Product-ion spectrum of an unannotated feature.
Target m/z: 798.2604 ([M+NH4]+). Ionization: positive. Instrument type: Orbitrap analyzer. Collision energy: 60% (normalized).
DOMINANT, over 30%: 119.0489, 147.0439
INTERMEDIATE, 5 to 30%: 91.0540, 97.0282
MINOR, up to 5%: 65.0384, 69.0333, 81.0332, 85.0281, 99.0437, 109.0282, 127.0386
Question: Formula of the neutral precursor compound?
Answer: C39H40O17
Question: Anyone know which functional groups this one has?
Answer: ester, phenol, alcohol, glycoside, benzene ring
Question: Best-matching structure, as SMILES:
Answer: O=C(C=Cc1ccc(O)cc1)OCC1OC(OC2(CO)OC(CO)C(OC(=O)C=Cc3ccc(O)cc3)C2O)C(OC(=O)C=Cc2ccc(O)cc2)C(O)C1O
Question: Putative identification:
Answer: Myricadenin A
